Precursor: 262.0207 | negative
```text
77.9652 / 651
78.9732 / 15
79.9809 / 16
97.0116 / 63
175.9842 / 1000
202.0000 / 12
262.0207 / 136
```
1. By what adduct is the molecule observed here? [M-H]-
2. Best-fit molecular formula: C9H13NO4S2
3. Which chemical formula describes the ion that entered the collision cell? C9H12NO4S2-
4. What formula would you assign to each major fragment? 175.9842 C5H6NO2S2-, 97.0116 C5H5S-, 77.9652 NO2S-
5. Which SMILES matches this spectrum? Cc1ccsc1S(=O)(=O)NC(C)CC(=O)O
6. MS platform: Orbitrap ID-X
7. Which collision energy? merged NCE 20/30/60
